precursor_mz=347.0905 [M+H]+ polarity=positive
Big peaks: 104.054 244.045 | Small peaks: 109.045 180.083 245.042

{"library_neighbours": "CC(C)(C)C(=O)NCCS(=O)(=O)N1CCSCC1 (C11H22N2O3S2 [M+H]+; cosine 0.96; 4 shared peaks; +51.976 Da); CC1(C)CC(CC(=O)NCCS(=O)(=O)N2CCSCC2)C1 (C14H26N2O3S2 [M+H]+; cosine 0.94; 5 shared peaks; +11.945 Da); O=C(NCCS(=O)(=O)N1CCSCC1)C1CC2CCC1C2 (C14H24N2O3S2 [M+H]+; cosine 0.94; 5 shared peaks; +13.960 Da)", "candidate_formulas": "C11H16Cl2N8O (+2.3 ppm), C14H19FN2O3S2 (+3.2 ppm), C12H21F2O5PS (+4.9 ppm), C10H16F6O6 (-5.4 ppm), C15H12F2N6S (+5.8 ppm); 106 CHNOPSFCl formulas within 10 ppm", "formula": "C14H19FN2O3S2", "diagnostic_ions": "109.045 = fluorobenzyl", "smiles": "O=C(Cc1ccc(F)cc1)NCCS(=O)(=O)N1CCSCC1", "instrument": "Bruker timsTOF Pro 2", "collision_energy": "20 eV", "ccs": "178.7"}
